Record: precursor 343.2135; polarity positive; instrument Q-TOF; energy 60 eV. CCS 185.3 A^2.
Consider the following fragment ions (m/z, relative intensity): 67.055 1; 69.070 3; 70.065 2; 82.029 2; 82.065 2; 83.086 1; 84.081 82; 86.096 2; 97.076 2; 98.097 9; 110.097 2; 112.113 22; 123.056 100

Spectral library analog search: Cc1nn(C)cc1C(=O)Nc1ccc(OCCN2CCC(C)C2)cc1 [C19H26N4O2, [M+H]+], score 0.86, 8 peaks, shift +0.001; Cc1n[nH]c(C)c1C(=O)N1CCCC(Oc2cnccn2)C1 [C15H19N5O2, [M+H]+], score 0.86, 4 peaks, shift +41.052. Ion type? [M+H]+. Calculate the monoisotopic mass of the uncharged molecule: 342.2056. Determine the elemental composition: C19H26N4O2. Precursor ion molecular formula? C19H27N4O2+. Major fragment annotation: 123.056 C6H7N2O+; 112.113 C7H14N+; 84.081 C5H10N+. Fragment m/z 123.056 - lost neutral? C13H20N2O. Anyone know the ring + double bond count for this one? 9. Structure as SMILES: n1cc(C(=O)Nc2ccc(OCCN3CCC(C)C3)cc2)c(C)n1C.
